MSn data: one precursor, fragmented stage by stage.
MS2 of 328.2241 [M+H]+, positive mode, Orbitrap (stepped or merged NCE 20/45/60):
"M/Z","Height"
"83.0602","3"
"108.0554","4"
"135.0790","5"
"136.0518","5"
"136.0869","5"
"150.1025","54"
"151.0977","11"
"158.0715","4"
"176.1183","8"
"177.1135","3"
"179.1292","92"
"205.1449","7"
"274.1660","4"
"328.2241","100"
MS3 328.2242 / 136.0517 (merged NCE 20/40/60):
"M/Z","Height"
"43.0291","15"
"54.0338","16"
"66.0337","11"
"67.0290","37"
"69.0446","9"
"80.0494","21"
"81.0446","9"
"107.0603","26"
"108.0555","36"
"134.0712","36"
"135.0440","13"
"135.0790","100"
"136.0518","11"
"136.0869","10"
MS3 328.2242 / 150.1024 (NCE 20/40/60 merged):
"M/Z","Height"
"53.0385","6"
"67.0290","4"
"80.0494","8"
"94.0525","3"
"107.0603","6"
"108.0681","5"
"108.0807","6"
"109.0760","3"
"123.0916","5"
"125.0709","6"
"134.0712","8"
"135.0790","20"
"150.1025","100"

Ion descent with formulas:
C17H26N7+, minus C9H14N4 gives C8H12N3+
FORMULA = C17H25N7
SMILES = N1(c2ncc(CC)cn2)CCN(c2nc(C)cc(NCC)n2)CC1
